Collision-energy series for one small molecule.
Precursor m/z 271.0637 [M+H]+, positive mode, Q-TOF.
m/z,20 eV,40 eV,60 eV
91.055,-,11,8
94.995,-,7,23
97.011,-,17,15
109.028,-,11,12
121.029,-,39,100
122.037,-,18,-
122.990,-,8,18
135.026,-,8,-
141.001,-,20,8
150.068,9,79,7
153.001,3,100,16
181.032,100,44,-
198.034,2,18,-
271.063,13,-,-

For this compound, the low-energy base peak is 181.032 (C9H9O2S+) and the high-energy base peak is 121.029 (C7H5O2+).
formula: C12H14O5S
smiles: O=C(O)CCS(=O)c1ccc2c(c1)OCCCO2
